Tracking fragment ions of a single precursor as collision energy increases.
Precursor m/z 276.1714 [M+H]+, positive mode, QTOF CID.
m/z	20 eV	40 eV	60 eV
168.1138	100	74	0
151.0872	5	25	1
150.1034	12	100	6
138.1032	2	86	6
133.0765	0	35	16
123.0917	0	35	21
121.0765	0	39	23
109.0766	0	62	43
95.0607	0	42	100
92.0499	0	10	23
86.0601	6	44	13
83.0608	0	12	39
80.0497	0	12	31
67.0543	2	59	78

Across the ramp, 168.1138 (C8H14N3O+) is the base peak at the low end and 95.0607 (C5H7N2+) at the high end.
fragments: 168.1138 C8H14N3O+, 151.0872 C8H11N2O+, 150.1034 C8H12N3+, 138.1032 C7H12N3+, 133.0765 C8H9N2+, 123.0917 C7H11N2+, 121.0765 C7H9N2+, 109.0766 C6H9N2+
formula: C15H21N3O2
smiles: Cn1cc(C2OCCC2NC(=O)CC2C=CCC2)cn1
